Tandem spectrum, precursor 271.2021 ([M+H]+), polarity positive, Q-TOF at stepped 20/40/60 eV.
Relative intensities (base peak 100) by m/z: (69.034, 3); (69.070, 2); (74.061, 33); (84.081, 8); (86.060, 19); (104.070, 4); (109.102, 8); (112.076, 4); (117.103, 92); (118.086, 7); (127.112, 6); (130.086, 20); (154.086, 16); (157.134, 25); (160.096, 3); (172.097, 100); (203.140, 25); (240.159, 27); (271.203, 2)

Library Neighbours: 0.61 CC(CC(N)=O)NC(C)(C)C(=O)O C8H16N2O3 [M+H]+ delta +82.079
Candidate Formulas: C14H26N2O3 (+1.8 ppm), C7H23FN8O2 (+7.5 ppm), C14H26F4 (-8.3 ppm); 4 CHNOPSFCl formulas within 10 ppm
Formula: C14H26N2O3
Groups: amide
Smiles: CCC(OC1CCCC1)C(=O)N(C)CCC(=O)NC
